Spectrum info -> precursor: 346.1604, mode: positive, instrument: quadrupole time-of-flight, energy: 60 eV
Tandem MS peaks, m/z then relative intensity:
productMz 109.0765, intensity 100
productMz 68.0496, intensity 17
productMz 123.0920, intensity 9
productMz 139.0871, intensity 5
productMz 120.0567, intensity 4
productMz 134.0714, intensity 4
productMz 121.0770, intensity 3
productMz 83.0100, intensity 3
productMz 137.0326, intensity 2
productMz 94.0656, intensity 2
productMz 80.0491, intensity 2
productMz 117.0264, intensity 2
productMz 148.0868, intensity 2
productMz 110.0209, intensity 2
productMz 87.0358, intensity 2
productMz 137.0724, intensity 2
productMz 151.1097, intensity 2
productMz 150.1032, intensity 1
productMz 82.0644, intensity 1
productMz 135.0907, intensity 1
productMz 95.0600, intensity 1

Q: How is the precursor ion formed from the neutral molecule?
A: [M+H]+
Q: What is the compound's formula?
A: C13H18F3N7O
Q: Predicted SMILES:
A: Cc1n[nH]c(C)c1C1COCCN1Cc1nnnn1CC(F)(F)F
